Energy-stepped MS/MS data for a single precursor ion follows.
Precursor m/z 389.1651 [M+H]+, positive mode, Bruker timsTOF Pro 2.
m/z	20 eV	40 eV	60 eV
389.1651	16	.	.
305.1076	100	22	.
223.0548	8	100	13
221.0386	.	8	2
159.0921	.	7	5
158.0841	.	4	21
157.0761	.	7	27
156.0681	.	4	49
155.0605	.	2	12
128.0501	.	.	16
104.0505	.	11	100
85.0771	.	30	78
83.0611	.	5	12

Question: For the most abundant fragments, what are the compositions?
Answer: 305.1076 C14H17N4O2S+; 157.0761 C10H9N2+; 155.0605 C10H7N2+; 85.0771 C4H9N2+; 83.0611 C4H7N2+
Question: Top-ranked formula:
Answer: C19H24N4O3S
Question: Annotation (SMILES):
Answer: CC(C)(C)C(=O)N1CCN(S(=O)(=O)c2cnc(-c3ccccc3)nc2)CC1
